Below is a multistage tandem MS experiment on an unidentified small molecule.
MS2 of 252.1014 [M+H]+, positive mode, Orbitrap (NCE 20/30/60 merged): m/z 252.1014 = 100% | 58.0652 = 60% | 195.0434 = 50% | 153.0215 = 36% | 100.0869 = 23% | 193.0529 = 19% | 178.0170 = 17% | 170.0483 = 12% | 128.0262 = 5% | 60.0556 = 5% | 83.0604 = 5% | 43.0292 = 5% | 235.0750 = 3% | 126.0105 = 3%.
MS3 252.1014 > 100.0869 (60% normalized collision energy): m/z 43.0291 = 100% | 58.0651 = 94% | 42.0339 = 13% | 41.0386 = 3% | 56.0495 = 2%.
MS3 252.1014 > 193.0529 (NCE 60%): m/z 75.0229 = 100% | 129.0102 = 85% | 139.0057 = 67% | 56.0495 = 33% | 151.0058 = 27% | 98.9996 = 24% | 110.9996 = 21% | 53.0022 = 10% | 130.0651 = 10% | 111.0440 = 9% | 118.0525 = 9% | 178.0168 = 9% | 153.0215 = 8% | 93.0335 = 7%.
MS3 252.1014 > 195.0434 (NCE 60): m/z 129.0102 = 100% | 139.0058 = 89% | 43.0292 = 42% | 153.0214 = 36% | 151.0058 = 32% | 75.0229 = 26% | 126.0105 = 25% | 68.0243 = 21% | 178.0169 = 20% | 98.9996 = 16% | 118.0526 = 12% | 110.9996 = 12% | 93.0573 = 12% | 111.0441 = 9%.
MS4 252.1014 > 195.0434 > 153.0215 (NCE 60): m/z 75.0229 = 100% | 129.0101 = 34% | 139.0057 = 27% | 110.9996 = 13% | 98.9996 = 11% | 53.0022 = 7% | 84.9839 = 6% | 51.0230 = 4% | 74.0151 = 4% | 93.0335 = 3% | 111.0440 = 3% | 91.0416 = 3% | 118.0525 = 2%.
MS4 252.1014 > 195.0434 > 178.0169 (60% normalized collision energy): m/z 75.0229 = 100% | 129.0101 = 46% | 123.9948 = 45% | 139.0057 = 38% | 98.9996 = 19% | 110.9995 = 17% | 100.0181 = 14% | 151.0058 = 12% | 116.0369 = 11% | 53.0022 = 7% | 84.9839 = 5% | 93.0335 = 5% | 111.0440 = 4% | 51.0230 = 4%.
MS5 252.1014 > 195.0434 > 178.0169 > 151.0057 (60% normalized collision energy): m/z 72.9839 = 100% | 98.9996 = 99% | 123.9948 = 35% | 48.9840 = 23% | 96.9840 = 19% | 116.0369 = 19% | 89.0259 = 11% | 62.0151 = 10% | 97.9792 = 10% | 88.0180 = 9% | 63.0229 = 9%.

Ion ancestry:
C11H15ClN5+ -(C7H5ClN2)-> C4H10N3+
C11H15ClN5+ -(CH5N3)-> C10H10ClN2+
C11H15ClN5+ -(C3H7N)-> C8H8ClN4+ -(CH2N2)-> C7H6ClN2+
C11H15ClN5+ -(C3H7N)-> C8H8ClN4+ -(H3N)-> C8H5ClN3+ -(CHN)-> C7H4ClN2+
Neutral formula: C11H14ClN5. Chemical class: Triazines / Aminotriazines. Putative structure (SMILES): NC1=NC(C)(C)N(c2ccc(Cl)cc2)C(N)=N1. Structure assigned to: Cycloguanil.
